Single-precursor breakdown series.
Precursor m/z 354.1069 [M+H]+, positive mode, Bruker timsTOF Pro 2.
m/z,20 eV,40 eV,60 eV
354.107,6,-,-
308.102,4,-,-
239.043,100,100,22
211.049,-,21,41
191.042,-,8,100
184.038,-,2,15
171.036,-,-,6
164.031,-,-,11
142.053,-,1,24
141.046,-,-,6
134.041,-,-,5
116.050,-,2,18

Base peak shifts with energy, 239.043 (C11H6F3N2O+) first, then 191.042 (C10H5F2N2+) at the top of the ramp.
Which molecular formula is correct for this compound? C16H14F3N3O3. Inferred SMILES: c1(-n2ccc(C(F)(F)F)n2)ccc(C(=O)N2CCCC2C(=O)O)cc1.
